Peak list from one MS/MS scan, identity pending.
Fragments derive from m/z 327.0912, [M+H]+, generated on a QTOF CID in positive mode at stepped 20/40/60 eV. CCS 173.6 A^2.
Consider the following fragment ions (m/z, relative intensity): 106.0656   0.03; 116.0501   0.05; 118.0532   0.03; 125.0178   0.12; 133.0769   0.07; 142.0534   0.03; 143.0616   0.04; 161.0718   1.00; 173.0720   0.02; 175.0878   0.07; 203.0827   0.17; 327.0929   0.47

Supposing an [M+H]+ ion, M works out to 327.0912 - 1.0073 = 326.0839 Da.
79 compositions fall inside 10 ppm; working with C16H14N4O2S (+0.5 ppm; RDBE 12).
So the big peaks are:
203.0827 C11H11N2O2+, loss of C5H4N2S
175.0878 C10H11N2O+, loss of C6H4N2OS
161.0718 C9H9N2O+, loss of C7H6N2OS
133.0769 C8H9N2+, loss of C8H6N2O2S
125.0178 C5H5N2S+, loss of C11H10N2O2
Suggested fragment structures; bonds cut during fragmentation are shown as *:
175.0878 *CCc1c(C)[nH]c(=O)c(C#N)c1C
161.0718 *Cc1c(C)[nH]c(=O)c(C#N)c1C
These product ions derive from c1sccc1-c1noc(CCc2c(C)[nH]c(=O)c(C#N)c2C)n1, molecular formula C16H14N4O2S.
